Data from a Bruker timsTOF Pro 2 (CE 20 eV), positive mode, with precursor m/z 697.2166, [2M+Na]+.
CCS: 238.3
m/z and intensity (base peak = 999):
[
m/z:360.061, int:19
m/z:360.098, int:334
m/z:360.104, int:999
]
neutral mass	337.1126
formula	C17H17F2NO4
